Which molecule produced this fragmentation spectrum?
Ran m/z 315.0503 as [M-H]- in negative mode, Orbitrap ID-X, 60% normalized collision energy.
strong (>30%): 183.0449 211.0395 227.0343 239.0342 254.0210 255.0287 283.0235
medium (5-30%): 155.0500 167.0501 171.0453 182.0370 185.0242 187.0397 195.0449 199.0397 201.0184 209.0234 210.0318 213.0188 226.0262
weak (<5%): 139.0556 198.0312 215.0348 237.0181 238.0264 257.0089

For [M-H]- the neutral molecule weighs 315.0503 + 1.0073 = 316.0576.
Entry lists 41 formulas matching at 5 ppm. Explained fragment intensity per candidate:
C11H13ClN4O5 +0.4 ppm, 96%
C10H13N4O6P +1.0 ppm, 99%
C16H12O7 -2.3 ppm, 100%
C9H9FN6O6 +2.6 ppm, 100%
C7H11F3N6O3S +3.3 ppm, 99%
Tie-break: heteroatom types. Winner C16H12O7 (-2.3 ppm, RDBE 11); runner-up C9H9FN6O6 needs more element kinds.
Observed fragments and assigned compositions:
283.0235 C15H7O6-, loss of methanol (CH4O)
255.0287 C14H7O5-, loss of C2H4O2
239.0342 C14H7O4-, loss of C2H4O3
227.0343 C13H7O4-, loss of C3H4O3
211.0395 C13H7O3-, loss of C3H4O4
Here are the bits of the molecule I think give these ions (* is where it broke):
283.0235 *Cc1c(O)cc2c(c1O)C(=O)c1c(O)cc(O)cc1C2=O
Classification: Anthraquinones
Output: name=1,3,6,8-tetrahydroxy-2-(methoxymethyl)anthracene-9,10-dione; formula=C16H12O7; smiles=COCc1c(O)cc2c(c1O)C(=O)c1c(O)cc(O)cc1C2=O
